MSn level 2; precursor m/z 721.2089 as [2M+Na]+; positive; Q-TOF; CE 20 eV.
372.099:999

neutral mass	349.1096
formula	C16H19N3O4S
